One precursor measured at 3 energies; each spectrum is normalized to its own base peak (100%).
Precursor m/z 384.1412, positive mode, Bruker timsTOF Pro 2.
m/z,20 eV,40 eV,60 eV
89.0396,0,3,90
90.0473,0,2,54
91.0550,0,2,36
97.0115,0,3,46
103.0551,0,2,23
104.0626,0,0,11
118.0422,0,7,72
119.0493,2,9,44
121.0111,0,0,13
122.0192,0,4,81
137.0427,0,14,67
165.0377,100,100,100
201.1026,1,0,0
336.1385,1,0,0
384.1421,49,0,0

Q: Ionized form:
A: [M+H]+
Q: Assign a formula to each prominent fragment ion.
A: 165.0377 C9H9OS+, 137.0427 C8H9S+, 122.0192 C7H6S+, 121.0111 C7H5S+, 119.0493 C8H7O+, 118.0422 C3H8N3S+, 103.0551 C8H7+, 91.0550 C7H7+
Q: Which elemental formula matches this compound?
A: C17H25N3O3S2
Q: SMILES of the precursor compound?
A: CSCc1cccc(C(=O)N2CCN(S(=O)(=O)N3CCCC3)CC2)c1
